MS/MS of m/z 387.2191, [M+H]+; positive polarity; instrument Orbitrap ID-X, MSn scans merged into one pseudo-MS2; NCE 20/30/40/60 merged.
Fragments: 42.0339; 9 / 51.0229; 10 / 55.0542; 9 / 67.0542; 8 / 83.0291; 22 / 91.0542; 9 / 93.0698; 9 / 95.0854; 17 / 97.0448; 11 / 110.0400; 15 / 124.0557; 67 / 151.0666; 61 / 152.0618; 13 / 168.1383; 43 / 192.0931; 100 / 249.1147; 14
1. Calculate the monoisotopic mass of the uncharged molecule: 386.2118
2. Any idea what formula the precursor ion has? C21H28FN4O2+
3. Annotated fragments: 249.1147 C12H14FN4O+, 192.0931 C10H11FN3+, 168.1383 C10H18NO+, 97.0448 C6H6F+, 95.0854 C7H11+
4. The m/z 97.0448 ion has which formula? C6H6F+
5. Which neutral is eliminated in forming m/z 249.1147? C9H14O
6. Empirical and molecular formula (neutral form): C21H27FN4O2
7. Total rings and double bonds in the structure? 10
8. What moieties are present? amide; secondary amine; benzene ring; pyrazole; aryl fluoride
9. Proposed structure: Cc1cc(NC(=O)CNC2CCCC23CCOCC3)n(-c2ccc(F)cc2)n1
